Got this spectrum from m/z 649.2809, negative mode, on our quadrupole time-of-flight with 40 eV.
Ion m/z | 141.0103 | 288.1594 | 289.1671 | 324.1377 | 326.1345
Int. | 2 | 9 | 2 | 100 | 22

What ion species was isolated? [2M-H]-. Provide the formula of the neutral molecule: C17H24ClNO3. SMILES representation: CC(O)(CNC(=O)Cc1ccc(O)cc1Cl)C1CCCCC1.
